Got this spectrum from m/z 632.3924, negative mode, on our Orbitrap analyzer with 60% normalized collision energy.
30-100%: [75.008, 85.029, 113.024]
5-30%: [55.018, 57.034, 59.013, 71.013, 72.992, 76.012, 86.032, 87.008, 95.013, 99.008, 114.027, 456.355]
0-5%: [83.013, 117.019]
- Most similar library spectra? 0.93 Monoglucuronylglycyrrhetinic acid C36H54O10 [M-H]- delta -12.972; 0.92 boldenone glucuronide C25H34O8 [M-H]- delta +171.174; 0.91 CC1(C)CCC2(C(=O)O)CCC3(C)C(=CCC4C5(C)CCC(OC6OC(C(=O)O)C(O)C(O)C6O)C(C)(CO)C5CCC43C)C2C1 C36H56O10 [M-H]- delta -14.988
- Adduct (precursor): [M]-
- Which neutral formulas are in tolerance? C42H58Cl2 (+0.5 ppm), C36H56O9 (-0.9 ppm), C28H62FN4O4PS2 (-2.5 ppm), C34H61FO5S2 (-4.1 ppm); 154 CHNOPSFCl formulas within 5 ppm
- Identify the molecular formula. C36H56O9
- Molecular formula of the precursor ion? C36H56O9-
- For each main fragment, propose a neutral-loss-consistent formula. 95.013 C5H3O2-; 85.029 C4H5O2-; 75.008 C2H3O3-; 59.013 C2H3O2-; 57.034 C3H5O-
- Informative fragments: 59.013 = acetate or sugar cross-ring ion
- Predicted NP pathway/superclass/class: Terpenoids; Triterpenoids
- Which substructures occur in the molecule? carboxylic acid, alcohol, glycoside
- Give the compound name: Calenduloside E
- Molecular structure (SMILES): CC1(C)CCC2(C(=O)O)CCC3(C)C(=CCC4C5(C)CCC(OC6OC(C(=O)O)C(O)C(O)C6O)C(C)(C)C5CCC43C)C2C1
- Known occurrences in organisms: Hedera taurica, Aralia elata, Hedera helix, among others
